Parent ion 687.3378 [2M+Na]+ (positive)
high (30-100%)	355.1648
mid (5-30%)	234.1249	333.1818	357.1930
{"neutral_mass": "332.1736", "formula": "C18H24N2O4", "precursor_ion": "C36H48N4NaO8+", "rdbe": "8", "smiles": "O=C(NCCC1COc2ccccc2O1)N1CC2(CCOCC2)C1", "name": "N-[2-(2,3-dihydro-1,4-benzodioxin-2-yl)ethyl]-7-oxa-2-azaspiro[3.5]nonane-2-carboxamide", "instrument": "Bruker timsTOF Pro 2", "collision_energy": "20/40/60 eV combined", "ccs": "259.6"}
